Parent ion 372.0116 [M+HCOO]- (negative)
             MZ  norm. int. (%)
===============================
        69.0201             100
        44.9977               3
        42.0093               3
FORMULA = C11H11BrFN5O
RDBE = 8
SMILES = Cc1c(Br)cc(F)cc1C(=O)NCCn1ncnn1
INSTRUMENT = Orbitrap ID-X
COLLISION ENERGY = 60% (normalized)
